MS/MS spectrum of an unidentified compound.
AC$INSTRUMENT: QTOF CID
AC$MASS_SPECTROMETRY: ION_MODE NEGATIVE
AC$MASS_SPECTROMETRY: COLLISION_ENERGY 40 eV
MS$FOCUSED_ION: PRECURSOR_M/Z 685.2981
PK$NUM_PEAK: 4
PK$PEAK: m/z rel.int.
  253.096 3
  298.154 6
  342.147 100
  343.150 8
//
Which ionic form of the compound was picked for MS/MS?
[2M-H]-
Peak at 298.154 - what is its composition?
C17H20N3O2-
Determine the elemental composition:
C18H21N3O4
Total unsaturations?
10
Write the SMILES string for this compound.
C1C(O)C(N(C)CC(=O)O)CN1C(=O)c1ccc(-c2ccccc2)[nH]1
